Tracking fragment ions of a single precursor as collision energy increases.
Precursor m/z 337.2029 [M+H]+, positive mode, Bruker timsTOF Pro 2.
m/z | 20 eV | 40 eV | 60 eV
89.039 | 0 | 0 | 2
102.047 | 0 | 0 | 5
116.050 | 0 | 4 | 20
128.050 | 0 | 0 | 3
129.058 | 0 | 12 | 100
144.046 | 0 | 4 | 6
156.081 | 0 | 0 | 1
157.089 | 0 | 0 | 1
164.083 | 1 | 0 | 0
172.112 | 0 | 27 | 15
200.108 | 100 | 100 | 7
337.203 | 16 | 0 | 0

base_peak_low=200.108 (C13H14NO+); base_peak_high=129.058 (C9H7N+)
FRAGMENTS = 200.108 C13H14NO+, 172.112 C12H14N+, 129.058 C9H7N+, 116.050 C8H6N+
FORMULA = C20H24N4O
SMILES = CC(C)Cn1ccc2c(C(=O)N3CCCC3c3ccn[nH]3)cccc21
